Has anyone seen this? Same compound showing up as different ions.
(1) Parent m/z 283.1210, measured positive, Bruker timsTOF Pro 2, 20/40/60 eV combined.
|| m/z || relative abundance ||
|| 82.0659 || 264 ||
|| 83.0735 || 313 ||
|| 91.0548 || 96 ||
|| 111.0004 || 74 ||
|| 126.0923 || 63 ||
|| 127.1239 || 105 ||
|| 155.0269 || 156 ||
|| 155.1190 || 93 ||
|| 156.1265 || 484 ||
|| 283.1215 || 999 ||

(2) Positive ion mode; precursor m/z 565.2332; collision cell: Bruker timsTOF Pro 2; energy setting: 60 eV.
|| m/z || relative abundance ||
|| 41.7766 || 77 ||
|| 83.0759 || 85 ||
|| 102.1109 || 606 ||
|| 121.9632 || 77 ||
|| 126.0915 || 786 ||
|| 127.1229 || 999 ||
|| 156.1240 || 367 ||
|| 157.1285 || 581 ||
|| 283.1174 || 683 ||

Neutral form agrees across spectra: 282.1137 from 283.1210 as [M+H]+, 282.1130 from 565.2332 as [2M+H]+.
Formula: C14H19ClN2O2. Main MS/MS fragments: from the [2M+H]+ precursor, 156.1240 C8H16N2O+, 127.1229 C7H15N2+, 126.0915 C7H12NO+. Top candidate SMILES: CC(Oc1ccccc1Cl)C(=O)N1CCC(CN)C1.
